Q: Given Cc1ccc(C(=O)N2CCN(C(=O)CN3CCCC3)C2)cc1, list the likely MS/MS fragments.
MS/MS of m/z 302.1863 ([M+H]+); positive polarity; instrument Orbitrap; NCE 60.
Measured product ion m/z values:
42.034 2 C2H4N+
55.054 2 C4H7+
84.080 98 C5H10N+
91.054 25 C7H7+
109.064 14
119.049 100 C8H7O+
119.060 16
